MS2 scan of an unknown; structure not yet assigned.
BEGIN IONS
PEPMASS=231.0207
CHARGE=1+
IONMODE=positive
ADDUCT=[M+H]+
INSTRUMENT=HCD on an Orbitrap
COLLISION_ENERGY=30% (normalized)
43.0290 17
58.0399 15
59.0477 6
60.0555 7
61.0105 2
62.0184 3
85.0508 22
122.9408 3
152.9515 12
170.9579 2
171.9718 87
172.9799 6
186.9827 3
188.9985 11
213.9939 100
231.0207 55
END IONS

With [M+H]+ as the ion type, we get M = 231.0207 - 1.0073 = 230.0134.
Candidate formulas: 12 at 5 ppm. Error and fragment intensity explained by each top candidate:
C5H9Cl2FN4O -1.4 ppm, 54%
C8H8Cl2N4 +3.6 ppm, 93%
C9H5F3N2S +3.8 ppm, 46%
C8H8Cl2N4 (+3.6 ppm, RDBE 6) gives the best fit to the product ions.
Proposed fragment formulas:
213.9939 C8H6Cl2N3+, loss of ammonia (H3N)
172.9799 C7H5Cl2N+, loss of CH4N3
171.9718 C7H4Cl2N+, loss of CH5N3
85.0508 C2H5N4+, loss of C6H4Cl2
60.0555 CH6N3+, loss of C7H3Cl2N
58.0399 CH4N3+, loss of C7H5Cl2N
43.0290 CH3N2+, loss of C7H6Cl2N2
Portions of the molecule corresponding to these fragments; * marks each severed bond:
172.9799 *N=Cc1c(Cl)cccc1Cl
171.9718 *N=Cc1c(Cl)cccc1Cl
85.0508 *C=NN=C(N)N
60.0555 *N=C(N)N
The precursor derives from guanabenz (C8H8Cl2N4), SMILES NC(N)=NN=Cc1c(Cl)cccc1Cl.
Assign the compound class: Halobenzenes
